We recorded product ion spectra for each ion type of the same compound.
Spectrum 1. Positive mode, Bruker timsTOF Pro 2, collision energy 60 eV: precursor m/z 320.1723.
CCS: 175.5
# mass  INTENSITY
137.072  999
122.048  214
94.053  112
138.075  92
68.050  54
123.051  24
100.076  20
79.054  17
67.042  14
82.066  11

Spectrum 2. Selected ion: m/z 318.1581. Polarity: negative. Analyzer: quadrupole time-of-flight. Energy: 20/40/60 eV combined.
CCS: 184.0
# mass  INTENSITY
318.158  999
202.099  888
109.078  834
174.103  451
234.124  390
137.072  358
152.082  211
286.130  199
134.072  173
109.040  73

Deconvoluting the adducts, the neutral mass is 319.1650 from 320.1723 as [M+H]+, 319.1654 from 318.1581 as [M-H]-.
FORMULA: C15H21N5O3
FRAGMENTS: from the [M+H]+ precursor, 137.072 C7H9N2O+; 94.053 C5H6N2+; 68.050 C4H6N+
SMILES: n1[nH]c(C(C)C)cc1C(=O)N1CC(OC)CC1c1nc(C)no1
NAME: 5-[(2R,4R)-4-methoxy-1-[5-(propan-2-yl)-1H-pyrazole-3-carbonyl]pyrrolidin-2-yl]-3-methyl-1,2,4-oxadiazole
